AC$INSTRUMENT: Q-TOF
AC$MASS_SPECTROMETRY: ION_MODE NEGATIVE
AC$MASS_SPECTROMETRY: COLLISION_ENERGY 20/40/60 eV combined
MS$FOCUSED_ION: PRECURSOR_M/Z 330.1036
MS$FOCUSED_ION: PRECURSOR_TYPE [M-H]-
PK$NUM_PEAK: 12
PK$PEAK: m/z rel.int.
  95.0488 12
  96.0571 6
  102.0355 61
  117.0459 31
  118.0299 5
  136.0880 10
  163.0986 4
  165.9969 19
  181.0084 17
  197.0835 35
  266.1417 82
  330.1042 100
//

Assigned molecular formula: C15H17N5O2S. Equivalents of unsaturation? 10. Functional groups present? nitrile, sulfonamide, benzene ring, piperidine. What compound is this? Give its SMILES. Cc1nc(C2CCCN(S(=O)(=O)c3ccccc3C#N)C2)n[nH]1.
